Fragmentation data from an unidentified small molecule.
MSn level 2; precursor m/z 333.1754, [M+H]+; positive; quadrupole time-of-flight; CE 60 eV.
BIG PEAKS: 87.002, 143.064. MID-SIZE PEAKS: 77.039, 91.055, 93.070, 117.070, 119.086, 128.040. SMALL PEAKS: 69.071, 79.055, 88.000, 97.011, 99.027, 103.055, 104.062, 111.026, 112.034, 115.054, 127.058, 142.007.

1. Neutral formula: C17H24N4OS
2. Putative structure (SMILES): Cc1ccccc1CCNC(=O)NCc1nnc(C(C)(C)C)s1
